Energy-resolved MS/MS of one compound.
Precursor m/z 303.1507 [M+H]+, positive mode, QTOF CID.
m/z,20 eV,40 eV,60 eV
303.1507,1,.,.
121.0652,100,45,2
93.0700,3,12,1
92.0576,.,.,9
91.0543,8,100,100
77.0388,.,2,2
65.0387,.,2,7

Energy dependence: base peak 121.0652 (C8H9O+) at low CE -> 91.0543 (C7H7+) at high CE.
Exercise: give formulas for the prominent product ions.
121.0652 C8H9O+, 93.0700 C7H9+, 91.0543 C7H7+
Anyone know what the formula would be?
C17H19FN2O2
Structure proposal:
COc1ccccc1CNC(=O)NCCc1ccc(F)cc1
